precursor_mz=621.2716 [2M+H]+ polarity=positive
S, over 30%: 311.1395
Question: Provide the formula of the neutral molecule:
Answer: C18H18N2O3
Question: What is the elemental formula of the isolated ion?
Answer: C36H37N4O6+
Question: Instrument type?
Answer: Bruker timsTOF Pro 2
Question: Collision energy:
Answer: 20 eV
Question: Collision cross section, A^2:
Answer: 247.3
